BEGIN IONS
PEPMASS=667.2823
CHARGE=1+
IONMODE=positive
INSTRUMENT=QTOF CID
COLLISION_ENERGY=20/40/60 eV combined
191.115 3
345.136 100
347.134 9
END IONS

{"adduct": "[2M+Na]+", "neutral_mass": "322.1463", "formula": "C15H22N4O2S", "rdbe": "7"}
